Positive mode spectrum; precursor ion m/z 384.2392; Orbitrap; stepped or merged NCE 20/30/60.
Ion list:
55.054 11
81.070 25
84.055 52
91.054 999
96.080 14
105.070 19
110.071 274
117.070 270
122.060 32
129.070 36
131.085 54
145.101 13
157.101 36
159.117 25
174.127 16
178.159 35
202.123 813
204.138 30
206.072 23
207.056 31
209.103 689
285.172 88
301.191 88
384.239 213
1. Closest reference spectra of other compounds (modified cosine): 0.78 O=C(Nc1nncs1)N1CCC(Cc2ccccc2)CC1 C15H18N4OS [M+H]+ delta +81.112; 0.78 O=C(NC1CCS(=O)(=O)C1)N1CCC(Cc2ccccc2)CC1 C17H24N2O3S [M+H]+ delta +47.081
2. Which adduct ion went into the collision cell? [M+H]+
3. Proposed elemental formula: C21H29N5O2
4. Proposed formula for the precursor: C21H30N5O2+
5. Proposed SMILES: COC1CC(c2nncn2C)N(C(=O)N2CCC(Cc3ccccc3)CC2)C1
